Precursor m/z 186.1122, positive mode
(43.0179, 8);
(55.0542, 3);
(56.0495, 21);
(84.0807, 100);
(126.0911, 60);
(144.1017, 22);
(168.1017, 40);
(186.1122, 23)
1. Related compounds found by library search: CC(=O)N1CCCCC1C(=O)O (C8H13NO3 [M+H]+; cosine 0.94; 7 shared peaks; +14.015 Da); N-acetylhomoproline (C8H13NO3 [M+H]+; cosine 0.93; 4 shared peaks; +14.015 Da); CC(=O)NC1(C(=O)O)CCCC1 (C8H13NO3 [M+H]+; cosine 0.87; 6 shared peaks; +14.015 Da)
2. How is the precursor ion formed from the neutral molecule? [M+H]+
3. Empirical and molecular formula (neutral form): C9H15NO3
4. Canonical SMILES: CC(=O)N1CCCCC1CC(=O)O
5. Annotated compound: 1-Acetyl-2-piperidineacetic Acid
6. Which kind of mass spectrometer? Orbitrap ID-X, MSn scans merged into one pseudo-MS2
7. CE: merged NCE 15/20/30/40/60
